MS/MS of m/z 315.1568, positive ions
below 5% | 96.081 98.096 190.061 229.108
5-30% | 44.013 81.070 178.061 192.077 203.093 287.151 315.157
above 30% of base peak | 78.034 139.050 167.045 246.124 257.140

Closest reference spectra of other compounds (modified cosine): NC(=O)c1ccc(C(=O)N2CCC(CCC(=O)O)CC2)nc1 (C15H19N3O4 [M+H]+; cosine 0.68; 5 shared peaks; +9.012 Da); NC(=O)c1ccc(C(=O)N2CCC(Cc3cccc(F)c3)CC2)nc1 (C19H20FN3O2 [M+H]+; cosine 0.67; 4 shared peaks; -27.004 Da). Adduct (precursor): [M+H]+. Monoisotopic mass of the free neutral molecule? 314.1491. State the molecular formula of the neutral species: C15H18N6O2. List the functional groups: amide, pyridine, piperidine. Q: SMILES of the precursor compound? NC(=O)c1ccc(C(=O)N2CCCC(Cn3ccnn3)C2)nc1. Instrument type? Orbitrap ID-X. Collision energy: merged NCE 20/30/60.
